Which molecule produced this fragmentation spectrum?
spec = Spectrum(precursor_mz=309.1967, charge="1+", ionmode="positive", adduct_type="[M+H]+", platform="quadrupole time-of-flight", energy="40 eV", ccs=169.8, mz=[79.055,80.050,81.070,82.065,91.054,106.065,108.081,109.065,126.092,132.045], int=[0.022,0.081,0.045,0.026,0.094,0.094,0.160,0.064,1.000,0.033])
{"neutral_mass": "308.1889", "precursor_ion": "C20H25N2O+", "fragments": "132.045 C8H6NO+, 126.092 C7H12NO+, 109.065 C7H9O+, 108.081 C7H10N+, 106.065 C7H8N+, 91.054 C7H7+, 81.070 C6H9+, 80.050 C5H6N+", "diagnostic_ions": "91.054 = benzyl/tropylium", "formula": "C20H24N2O", "rdbe": "10", "groups": "amide, secondary amine, benzene ring, pyrrolidine", "smiles": "C1CCC(CCC(=O)Nc2ccccc2Cc2ccccc2)N1"}
